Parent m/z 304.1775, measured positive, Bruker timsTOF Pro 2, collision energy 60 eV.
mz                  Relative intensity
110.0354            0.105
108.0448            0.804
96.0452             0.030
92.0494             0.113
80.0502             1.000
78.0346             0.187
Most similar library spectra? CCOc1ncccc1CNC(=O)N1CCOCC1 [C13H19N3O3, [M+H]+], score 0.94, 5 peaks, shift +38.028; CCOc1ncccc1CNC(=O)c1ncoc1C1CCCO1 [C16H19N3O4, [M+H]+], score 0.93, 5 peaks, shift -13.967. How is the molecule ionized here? [M+H]+. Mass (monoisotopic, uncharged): 303.1695. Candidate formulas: C15H21N5O2 (+2.3 ppm), C14H26ClN3O2 (-3.7 ppm), C9H23F2N5O4 (-5.2 ppm), C14H25NO6 (+6.7 ppm), C12H25N5O2S (-8.8 ppm); 14 CHNOPSFCl formulas within 10 ppm. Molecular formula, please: C15H21N5O2. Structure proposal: c1nn(CCC)cc1NC(=O)NCc1cccnc1OCC. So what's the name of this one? 1-[(2-ethoxypyridin-3-yl)methyl]-3-(1-propyl-1H-pyrazol-4-yl)urea.
